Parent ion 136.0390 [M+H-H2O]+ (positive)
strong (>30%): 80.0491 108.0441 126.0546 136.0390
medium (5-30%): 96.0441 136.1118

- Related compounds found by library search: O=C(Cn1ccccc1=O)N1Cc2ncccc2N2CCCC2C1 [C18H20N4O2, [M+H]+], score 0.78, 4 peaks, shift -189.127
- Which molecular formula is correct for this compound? C7H7NO3
- Formula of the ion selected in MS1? C7H6NO2+
- Fragment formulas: 108.0441 C6H6NO+; 96.0441 C5H6NO+; 80.0491 C5H6N+
- Structure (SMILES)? O=C(O)Cn1ccccc1=O
- Instrument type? Orbitrap ID-X
- Collision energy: 20% (normalized)
